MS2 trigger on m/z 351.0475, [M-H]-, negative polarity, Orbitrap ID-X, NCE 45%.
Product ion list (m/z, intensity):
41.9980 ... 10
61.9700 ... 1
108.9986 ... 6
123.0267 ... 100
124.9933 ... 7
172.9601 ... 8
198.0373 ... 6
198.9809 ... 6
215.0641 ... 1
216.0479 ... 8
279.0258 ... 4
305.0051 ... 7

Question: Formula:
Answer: C15H16N2O4S2
Question: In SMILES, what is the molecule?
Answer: CCOC(=O)NS(=O)(=O)c1cnccc1Sc1cccc(C)c1
